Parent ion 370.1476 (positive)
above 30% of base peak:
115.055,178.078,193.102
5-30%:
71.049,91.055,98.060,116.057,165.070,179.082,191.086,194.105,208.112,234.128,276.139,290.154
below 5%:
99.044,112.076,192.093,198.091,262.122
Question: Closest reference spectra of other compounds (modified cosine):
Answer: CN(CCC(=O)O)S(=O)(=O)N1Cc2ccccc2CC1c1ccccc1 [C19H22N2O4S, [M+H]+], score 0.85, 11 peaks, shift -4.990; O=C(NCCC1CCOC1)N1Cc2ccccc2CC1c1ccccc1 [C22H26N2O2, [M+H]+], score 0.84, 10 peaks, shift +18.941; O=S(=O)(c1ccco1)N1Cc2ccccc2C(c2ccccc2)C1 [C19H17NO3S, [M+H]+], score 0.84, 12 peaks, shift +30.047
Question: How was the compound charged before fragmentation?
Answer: [M+H]+
Question: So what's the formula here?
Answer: C21H23NO3S
Question: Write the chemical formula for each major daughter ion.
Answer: 276.139 C19H18NO+, 234.128 C17H16N+, 208.112 C15H14N+, 193.102 C15H13+, 178.078 C14H10+, 165.070 C13H9+, 115.055 C9H7+, 91.055 C7H7+
Question: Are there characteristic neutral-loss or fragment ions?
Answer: 91.055 = benzyl/tropylium
Question: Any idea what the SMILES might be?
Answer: CS(=O)(=O)C1(C(=O)N2Cc3ccccc3C(c3ccccc3)C2)CCC1
Question: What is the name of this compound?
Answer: 2-(1-methanesulfonylcyclobutanecarbonyl)-4-phenyl-1,2,3,4-tetrahydroisoquinoline
Question: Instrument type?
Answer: Bruker timsTOF Pro 2
Question: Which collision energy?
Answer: 40 eV
Question: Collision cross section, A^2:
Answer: 180.7
